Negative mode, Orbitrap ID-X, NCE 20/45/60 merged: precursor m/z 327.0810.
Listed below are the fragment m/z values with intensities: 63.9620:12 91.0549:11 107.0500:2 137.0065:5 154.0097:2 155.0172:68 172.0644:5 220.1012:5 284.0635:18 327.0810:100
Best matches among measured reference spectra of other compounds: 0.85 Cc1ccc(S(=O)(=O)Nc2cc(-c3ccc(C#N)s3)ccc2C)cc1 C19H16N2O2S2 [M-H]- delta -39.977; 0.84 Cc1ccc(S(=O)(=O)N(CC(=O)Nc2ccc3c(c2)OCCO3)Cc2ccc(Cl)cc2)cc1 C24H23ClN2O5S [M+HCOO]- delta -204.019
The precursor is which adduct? [M-H]-
Elemental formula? C17H16N2O3S
Double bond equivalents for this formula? 11
Give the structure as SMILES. Cc1ncc(-c2ccc(NS(=O)(=O)c3ccccc3C)cc2)o1
